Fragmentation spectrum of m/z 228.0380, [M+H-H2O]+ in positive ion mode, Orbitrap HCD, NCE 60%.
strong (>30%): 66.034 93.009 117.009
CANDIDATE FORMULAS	C9H6F3N3O2 (+0.3 ppm), C14H9ClFN (+2.2 ppm), C12H8FN3S (-4.1 ppm), C6H7F4N3O3 (-4.3 ppm); 13 CHNOPSFCl formulas within 5 ppm
FORMULA	C9H6F3N3O2
SMILES	Cc1cc(C(F)(F)F)n2ncc(C(=O)O)c2n1
NAME	5-methyl-7-(trifluoromethyl)pyrazolo[1,5-a]pyrimidine-3-carboxylic acid
